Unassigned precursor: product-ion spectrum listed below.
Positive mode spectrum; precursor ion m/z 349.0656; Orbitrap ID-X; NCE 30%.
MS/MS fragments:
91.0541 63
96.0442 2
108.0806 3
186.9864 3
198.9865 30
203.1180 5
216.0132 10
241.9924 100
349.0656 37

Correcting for [M+H]+, the parent compound comes out at 349.0656 - 1.0073 = 348.0583 Da.
Allowing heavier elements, C15H17BrN4O fits at -0.7 ppm (RDBE 9).
Here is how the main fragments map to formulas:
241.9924 C8H9BrN3O+, loss of C7H9N
216.0132 C7H11BrN3+, loss of C8H7NO
203.1180 C12H15N2O+, loss of C3H3BrN2
198.9865 C7H8BrN2+, loss of C8H10N2O
186.9864 C6H8BrN2+, loss of C9H10N2O
108.0806 C7H10N+, loss of C8H8BrN3O
91.0541 C7H7+, loss of C8H11BrN4O; benzyl/tropylium
Solution: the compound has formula C15H17BrN4O and SMILES O=C(NCc1ccccc1)N1CC(Cn2cc(Br)cn2)C1.
